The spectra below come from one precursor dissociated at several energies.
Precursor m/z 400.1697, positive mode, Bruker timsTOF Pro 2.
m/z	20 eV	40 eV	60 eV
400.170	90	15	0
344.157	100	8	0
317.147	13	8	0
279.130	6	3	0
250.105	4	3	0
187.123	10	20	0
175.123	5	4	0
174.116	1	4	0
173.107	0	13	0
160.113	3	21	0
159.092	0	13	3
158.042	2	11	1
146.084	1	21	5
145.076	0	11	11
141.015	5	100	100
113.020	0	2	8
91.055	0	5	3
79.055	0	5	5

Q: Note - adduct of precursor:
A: [M+H]+
Q: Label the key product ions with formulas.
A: 158.042 C7H6F2NO+; 145.076 C9H9N2+; 141.015 C7H3F2O+
Q: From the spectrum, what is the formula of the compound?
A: C19H19F2N7O
Q: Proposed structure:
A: O=C(NCC12CCCC1CN(c1ccc3nnnn3n1)C2)c1c(F)cccc1F
